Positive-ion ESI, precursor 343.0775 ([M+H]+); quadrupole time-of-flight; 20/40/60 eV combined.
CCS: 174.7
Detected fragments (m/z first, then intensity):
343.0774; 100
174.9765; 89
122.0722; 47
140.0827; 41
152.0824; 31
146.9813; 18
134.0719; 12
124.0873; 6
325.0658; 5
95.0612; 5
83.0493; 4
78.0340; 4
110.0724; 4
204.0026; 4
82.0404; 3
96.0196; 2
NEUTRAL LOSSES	H2O (water) to 325.0658
FORMULA	C14H13ClF2N4O2
SMILES	C1(c2ncn[nH]2)OCCC1CNC(=O)c1cc(F)c(Cl)cc1F
